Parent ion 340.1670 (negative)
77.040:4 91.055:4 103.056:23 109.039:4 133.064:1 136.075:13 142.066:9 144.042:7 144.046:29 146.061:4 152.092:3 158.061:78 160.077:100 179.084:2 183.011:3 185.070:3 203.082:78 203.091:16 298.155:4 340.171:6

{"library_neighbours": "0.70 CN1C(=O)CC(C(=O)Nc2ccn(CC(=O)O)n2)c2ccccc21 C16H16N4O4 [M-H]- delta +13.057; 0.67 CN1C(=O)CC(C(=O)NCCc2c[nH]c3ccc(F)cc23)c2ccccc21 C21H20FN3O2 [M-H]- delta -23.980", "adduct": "[M-H]-", "formula": "C19H23N3O3", "precursor_ion": "C19H22N3O3-", "fragments": "203.082 C11H11N2O2-, 160.077 C10H10NO-, 158.061 C10H8NO-, 144.046 C9H6NO-, 142.066 C10H8N-, 136.075 C8H10NO-, 103.056 C8H7-, 91.055 C7H7-", "smiles": "O=C1CC2(NC(=O)CN3CCc4ccccc4C3=O)CCCCC2N1", "name": "rac-N-[(3aR,7aS)-2-oxo-octahydro-1H-indol-3a-yl]-2-(1-oxo-1,2,3,4-tetrahydroisoquinolin-2-yl)acetamide", "instrument": "Bruker timsTOF Pro 2", "collision_energy": "40 eV", "ccs": "186.1"}
